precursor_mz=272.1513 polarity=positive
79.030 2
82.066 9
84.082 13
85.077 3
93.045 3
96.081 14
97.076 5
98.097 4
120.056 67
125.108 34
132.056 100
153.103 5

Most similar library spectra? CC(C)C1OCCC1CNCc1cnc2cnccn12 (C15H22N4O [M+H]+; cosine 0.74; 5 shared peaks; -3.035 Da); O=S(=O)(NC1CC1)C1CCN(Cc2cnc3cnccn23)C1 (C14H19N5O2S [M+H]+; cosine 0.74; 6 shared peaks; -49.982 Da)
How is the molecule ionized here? [M+H]+
Formulas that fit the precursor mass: C14H17N5O (+2.6 ppm), C12H22N3O2P (-3.5 ppm), C8H19F2N5O3 (-5.8 ppm), C9H17F4N5 (+7.4 ppm), C13H21NO5 (+7.6 ppm); 14 CHNOPSFCl formulas within 10 ppm
From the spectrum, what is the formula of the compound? C14H17N5O
Annotated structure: O=C1CN(Cc2cnc3cnccn23)CCN1C1CC1
MS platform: Bruker timsTOF Pro 2
Which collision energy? 40 eV
Collision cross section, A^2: 168.2
